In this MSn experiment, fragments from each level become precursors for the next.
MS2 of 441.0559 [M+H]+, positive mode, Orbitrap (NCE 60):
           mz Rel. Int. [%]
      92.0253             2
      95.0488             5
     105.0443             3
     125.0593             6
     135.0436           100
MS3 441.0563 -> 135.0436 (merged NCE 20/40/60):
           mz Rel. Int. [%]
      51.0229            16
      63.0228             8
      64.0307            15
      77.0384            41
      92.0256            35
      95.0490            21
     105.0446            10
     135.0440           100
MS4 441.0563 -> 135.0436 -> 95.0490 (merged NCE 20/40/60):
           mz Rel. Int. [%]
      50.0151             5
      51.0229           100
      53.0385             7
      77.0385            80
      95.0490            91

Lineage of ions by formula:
C20H18BrN4O3+ -(C12H11BrN4O)-> C8H7O2+ -(C2O)-> C6H7O+
Q: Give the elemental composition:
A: C20H17BrN4O3
Q: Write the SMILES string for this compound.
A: C(NC(=O)c1nccnc1NC(=O)c1ccc(OC)cc1)c1ccc(Br)cc1
Q: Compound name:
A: N-[(4-BROMOPHENYL)METHYL]-3-(4-METHOXYBENZAMIDO)PYRAZINE-2-CARBOXAMIDE
